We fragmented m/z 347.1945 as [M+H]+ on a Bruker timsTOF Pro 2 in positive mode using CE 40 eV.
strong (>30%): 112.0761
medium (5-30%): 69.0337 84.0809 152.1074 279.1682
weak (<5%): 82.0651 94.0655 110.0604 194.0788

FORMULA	C17H25F3N2O2
GROUPS	amide, piperidine, trifluoromethyl
SMILES	C1CC1C(=O)N1CCC(C(=O)N(CC2CCC2)CC(F)(F)F)CC1
